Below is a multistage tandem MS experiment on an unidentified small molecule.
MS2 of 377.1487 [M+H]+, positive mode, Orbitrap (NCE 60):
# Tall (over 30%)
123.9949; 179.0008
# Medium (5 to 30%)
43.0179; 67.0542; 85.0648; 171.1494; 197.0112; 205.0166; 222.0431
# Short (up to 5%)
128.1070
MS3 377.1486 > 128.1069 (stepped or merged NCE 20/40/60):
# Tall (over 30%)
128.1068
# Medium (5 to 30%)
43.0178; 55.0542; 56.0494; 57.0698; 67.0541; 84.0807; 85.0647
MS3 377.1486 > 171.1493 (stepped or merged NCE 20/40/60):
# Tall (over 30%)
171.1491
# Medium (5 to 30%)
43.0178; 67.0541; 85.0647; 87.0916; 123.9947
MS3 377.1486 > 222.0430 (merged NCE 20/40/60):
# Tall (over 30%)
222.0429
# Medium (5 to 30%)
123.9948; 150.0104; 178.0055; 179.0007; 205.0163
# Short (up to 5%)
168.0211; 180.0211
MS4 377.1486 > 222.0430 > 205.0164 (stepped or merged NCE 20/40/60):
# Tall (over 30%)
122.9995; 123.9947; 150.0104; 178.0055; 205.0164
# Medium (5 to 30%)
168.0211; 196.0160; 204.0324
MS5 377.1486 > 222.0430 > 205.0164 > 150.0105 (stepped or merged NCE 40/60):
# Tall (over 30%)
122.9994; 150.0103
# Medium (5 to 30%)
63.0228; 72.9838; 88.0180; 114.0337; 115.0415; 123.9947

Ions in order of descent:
C17H22ClN6O2+ -(C10H8ClN5O)-> C7H14NO+
C17H22ClN6O2+ -(C8H3ClN4O)-> C9H19N2O+
From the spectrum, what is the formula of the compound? C17H21ClN6O2
Structure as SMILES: O=C(c1cc(Cl)ccc1-n1cnnn1)N1CCN(CC2CCCO2)CC1
